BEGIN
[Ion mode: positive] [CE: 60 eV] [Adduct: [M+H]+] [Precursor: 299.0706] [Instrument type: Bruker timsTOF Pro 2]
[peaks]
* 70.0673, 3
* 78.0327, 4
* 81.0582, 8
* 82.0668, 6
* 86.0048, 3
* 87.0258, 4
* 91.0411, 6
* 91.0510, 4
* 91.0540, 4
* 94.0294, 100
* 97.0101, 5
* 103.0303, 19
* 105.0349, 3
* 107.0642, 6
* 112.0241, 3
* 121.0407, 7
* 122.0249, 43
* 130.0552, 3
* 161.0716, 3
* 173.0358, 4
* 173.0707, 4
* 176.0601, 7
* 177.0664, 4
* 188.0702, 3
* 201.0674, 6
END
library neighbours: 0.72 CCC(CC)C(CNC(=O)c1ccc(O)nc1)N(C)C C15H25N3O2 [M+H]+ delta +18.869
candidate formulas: C12H20ClFOS2 (+1.7 ppm), C12H14N2O5S (+3.3 ppm), C10H11FN6O2S (-5.0 ppm), C10H16FO7P (+5.2 ppm), C9H15F5O3S (-9.7 ppm); 62 CHNOPSFCl formulas within 10 ppm
formula: C12H14N2O5S
smiles: c1(C(=O)NC2CCCS(=O)(=O)C2)cccc(C(=O)O)n1
name: 6-[(1,1-dioxo-1lambda6-thian-3-yl)carbamoyl]pyridine-2-carboxylic acid
